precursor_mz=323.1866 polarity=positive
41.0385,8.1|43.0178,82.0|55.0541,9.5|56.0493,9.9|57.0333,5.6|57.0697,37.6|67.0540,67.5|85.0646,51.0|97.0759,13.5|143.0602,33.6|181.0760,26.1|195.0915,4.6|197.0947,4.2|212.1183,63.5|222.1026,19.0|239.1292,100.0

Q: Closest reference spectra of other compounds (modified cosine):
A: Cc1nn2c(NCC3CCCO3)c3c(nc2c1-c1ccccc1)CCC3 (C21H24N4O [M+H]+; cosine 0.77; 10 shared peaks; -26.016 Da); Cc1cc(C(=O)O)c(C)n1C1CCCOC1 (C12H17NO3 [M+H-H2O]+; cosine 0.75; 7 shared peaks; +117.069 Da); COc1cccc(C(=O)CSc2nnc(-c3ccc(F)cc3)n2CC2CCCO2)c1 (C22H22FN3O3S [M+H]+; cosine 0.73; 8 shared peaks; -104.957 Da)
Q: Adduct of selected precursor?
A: [M+H]+
Q: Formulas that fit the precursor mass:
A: C19H22N4O (-0.1 ppm), C11H24ClFN8 (-1.0 ppm), C19H30S2 (+1.3 ppm); 13 CHNOPSFCl formulas within 5 ppm
Q: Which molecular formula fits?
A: C19H22N4O
Q: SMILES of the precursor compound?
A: c1(NCC2CCCO2)c(C)c(C)nc2c(-c3ccccc3)cnn12
Q: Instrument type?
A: Orbitrap ID-X
Q: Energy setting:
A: NCE 60%
